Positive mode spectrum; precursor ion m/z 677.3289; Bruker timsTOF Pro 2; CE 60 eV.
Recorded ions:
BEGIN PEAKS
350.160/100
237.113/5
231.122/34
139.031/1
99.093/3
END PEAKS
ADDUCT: [2M+Na]+
FORMULA: C17H21N5O2
PRECURSOR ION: C34H42N10NaO4+
SMILES: c1cccc(NC(=O)N2CCCC(C(=O)Nc3cnn(C)c3)C2)c1
